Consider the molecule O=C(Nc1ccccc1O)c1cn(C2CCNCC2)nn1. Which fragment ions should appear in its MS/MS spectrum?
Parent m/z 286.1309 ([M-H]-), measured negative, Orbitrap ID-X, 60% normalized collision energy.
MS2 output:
132.046: 1000 / 65.998: 269 / 134.025: 172 <C7H4NO2-> / 108.046: 151 <C6H6NO-> / 118.030: 137 <C7H4NO-> / 102.035: 92 <C7H4N-> / 107.038: 57 <C6H5NO->
